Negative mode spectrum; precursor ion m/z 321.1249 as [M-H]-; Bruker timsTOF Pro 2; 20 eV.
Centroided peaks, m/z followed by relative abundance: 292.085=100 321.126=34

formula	C19H18N2O3
smiles	CCOc1ccc(NC(=O)c2cncc3ccccc23)cc1CO
name	N-[4-ethoxy-3-(hydroxymethyl)phenyl]isoquinoline-4-carboxamide
